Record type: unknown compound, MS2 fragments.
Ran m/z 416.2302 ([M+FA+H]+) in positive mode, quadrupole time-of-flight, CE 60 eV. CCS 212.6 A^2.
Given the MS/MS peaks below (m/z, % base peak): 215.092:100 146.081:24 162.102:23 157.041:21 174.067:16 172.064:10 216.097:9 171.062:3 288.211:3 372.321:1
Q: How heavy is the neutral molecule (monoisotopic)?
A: 369.2165
Q: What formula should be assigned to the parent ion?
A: C21H30N5O4+
Q: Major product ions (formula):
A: 215.092 C11H11N4O+; 174.067 C9H8N3O+; 162.102 C9H12N3+; 157.041 C9H5N2O+
Q: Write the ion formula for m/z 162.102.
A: C9H12N3+
Q: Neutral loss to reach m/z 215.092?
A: C10H19NO3
Q: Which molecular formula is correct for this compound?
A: C20H27N5O2
Q: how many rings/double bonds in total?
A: 10
Q: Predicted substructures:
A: urea; pyridine; piperidine; pyrazole
Q: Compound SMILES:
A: Cc1cc(C)n(-c2ccc(NC(=O)N3CCCC4(CCOCC4)C3)cn2)n1
Q: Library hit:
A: N-[6-(3,5-dimethyl-1H-pyrazol-1-yl)pyridin-3-yl]-9-oxa-2-azaspiro[5.5]undecane-2-carboxamide
